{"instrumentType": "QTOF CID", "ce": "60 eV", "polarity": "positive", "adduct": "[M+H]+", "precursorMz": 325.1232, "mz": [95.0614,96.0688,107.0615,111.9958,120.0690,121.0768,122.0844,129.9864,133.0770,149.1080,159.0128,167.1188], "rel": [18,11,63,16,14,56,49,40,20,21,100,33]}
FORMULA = C15H18ClFN4O
NAME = 5-chloro-3-fluoro-N-{[(2R,3S)-2-(1-methyl-1H-imidazol-2-yl)oxan-3-yl]methyl}pyridin-2-amine
SMILES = Cn1ccnc1C1OCCCC1CNc1ncc(Cl)cc1F
